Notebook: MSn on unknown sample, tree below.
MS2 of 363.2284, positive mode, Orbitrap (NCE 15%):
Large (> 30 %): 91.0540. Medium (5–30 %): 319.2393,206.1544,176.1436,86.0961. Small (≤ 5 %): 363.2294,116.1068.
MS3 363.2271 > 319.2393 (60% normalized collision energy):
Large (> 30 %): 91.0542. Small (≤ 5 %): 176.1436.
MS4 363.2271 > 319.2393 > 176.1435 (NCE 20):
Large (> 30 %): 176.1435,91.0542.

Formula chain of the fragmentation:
C20H31N2O4+ -(CO2)-> C19H31N2O2+ -(C7H13NO2)-> C12H18N+
{"adduct": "[M+H]+", "formula": "C20H30N2O4", "class": "Benzenoids / Benzene and substituted derivatives", "name": "calpeptin", "smiles": "CCCCC(C=O)NC(=O)C(CC(C)C)NC(=O)OCc1ccccc1"}
